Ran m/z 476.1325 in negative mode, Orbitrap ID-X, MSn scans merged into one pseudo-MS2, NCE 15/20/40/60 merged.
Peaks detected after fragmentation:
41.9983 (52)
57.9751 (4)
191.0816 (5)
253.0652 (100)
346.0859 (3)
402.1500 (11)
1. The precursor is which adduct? [M-H]-
2. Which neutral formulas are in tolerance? C16H26F3N3O8S (+1.1 ppm), C22H27N3O5S2 (+1.2 ppm), C19H28FN3O6S2 (-1.2 ppm); 155 CHNOPSFCl formulas within 5 ppm
3. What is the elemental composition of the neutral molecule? C22H27N3O5S2
4. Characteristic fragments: 41.9983 = cyanate
5. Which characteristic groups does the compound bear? amide, methoxy, aniline nitrogen, sulfonamide, thioether, benzene ring
6. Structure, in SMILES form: CCCCN1C(SCC(=O)NCc2cccc(OC)c2OC)=NS(=O)(=O)c2ccccc21
